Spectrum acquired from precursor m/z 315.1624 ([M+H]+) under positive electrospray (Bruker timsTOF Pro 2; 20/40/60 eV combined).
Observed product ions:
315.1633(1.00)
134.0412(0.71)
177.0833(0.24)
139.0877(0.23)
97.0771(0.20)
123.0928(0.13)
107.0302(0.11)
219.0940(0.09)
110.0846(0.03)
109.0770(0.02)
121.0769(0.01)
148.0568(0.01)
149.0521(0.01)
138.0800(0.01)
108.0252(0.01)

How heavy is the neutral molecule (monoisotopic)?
314.1543
Molecular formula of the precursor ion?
C17H20FN4O+
Interpreted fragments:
177.0833 C10H10FN2+; 139.0877 C7H11N2O+; 134.0412 C8H5FN+
What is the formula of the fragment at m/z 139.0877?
C7H11N2O+
m/z 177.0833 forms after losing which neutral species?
C7H10N2O
Top-ranked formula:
C17H19FN4O
Compute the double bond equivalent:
10
Detected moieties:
tertiary amine; nitrile; benzene ring; morpholine; pyrazole; aryl fluoride
Putative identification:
4-{[3-(3,5-dimethyl-1H-pyrazol-4-yl)morpholin-4-yl]methyl}-3-fluorobenzonitrile
Elucidated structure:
Cc1n[nH]c(C)c1C1COCCN1Cc1ccc(C#N)cc1F
